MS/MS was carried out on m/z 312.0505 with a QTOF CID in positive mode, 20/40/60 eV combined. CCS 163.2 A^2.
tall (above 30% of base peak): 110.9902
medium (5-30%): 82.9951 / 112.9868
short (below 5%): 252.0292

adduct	[M+H]+
neutral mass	311.0428
candidate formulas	C14H11F2NO3S (+1.5 ppm), C9H12ClF2N5OS (+4.2 ppm), C6H16ClF2N5OS2 (-6.6 ppm); 69 CHNOPSFCl formulas within 10 ppm
formula	C14H11F2NO3S
fragments	252.0292 C12H8F2NOS+, 110.9902 C5H3OS+, 82.9951 C4H3S+
smiles	COC(=O)C(NC(=O)c1ccsc1)c1cc(F)ccc1F
name	methyl 2-(2,5-difluorophenyl)-2-[(thiophen-3-yl)formamido]acetate
